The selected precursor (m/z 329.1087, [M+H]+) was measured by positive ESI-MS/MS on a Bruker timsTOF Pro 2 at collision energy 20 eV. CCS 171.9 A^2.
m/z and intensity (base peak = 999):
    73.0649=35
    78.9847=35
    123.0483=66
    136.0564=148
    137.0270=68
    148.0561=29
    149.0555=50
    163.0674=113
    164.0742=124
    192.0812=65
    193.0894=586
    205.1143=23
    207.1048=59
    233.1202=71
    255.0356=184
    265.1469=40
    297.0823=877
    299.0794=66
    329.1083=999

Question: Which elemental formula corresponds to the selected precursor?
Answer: C13H18FN4O3S+
Question: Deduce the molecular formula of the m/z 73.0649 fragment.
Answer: C4H9O+
Question: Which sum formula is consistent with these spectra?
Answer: C13H17FN4O3S
Question: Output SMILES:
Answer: COC(C)CS(=O)(=O)Nc1nnn(-c2ccc(F)cc2)c1C
